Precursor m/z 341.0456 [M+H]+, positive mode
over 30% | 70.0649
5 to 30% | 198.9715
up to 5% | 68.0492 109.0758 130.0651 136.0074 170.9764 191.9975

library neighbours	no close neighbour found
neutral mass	340.0381
candidate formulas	C15H14Cl2N2O3 (+0.5 ppm), C14H14ClN2O4P (+1.0 ppm), C10H13FN2O8S (+1.9 ppm); 68 CHNOPSFCl formulas within 5 ppm
formula	C15H14Cl2N2O3
precursor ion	C15H15Cl2N2O3+
diagnostic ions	70.0649 = pyrrolinium (proline/pyrrolidine immonium)
name	(2S)-1-[2-(6,7-dichloro-1-benzofuran-3-yl)acetyl]pyrrolidine-2-carboxamide
smiles	NC(=O)C1CCCN1C(=O)Cc1coc2c(Cl)c(Cl)ccc12
instrument	Orbitrap ID-X
collision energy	NCE 60
